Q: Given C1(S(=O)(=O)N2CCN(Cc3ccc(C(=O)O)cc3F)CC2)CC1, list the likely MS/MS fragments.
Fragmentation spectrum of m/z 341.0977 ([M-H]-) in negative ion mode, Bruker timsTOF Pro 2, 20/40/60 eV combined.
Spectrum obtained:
mz,intensity,formula
341.097,100,C15H18FN2O4S-
257.076,54,C11H14FN2O2S-
105.001,26,C3H5O2S-
297.107,7,C14H18FN2O2S-
116.050,5,C8H6N-
269.076,5,C12H14FN2O2S-
146.028,5,C5H8NO2S-
63.962,3,O2S-
CCS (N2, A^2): 193.0
